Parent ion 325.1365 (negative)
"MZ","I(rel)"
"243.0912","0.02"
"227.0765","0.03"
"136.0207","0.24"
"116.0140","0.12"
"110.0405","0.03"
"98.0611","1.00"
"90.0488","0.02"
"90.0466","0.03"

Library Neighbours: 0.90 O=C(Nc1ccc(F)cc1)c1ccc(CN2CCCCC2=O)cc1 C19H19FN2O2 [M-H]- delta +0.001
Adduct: [M-H]-
Neutral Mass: 326.1431
Candidate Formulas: C19H19FN2O2 (+2.2 ppm), C12H27N2O4PS (+2.6 ppm), C16H20F6 (-9.6 ppm); 43 CHNOPSFCl formulas within 10 ppm
Formula: C19H19FN2O2
Fragments: 227.0765 C14H10FNO-, 136.0207 C7H3FNO-, 116.0140 C7H2NO-, 98.0611 C5H8NO-
Name: N-(4-fluorophenyl)-4-{[(2-methylcyclopropyl)formamido]methyl}benzamide
Smiles: CC1CC1C(=O)NCc1ccc(C(=O)Nc2ccc(F)cc2)cc1
Instrument: Bruker timsTOF Pro 2
Collision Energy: 60 eV
Ccs: 192.1
